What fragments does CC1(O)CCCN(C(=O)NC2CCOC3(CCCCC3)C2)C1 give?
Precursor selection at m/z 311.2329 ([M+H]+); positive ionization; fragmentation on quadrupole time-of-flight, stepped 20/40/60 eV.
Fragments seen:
{74.061, 4}  {77.039, 3}  {79.055, 6}  {81.071, 6}  {91.055, 3}  {93.070, 8}  {98.097, 91}  {107.086, 6}  {109.102, 4}  {116.107, 7}  {124.076, 7}  {135.118, 11}  {141.103, 41}  {142.087, 25}  {153.128, 21}  {159.113, 100}  {197.129, 8}  {215.140, 23}  {293.223, 7}  {311.234, 89}
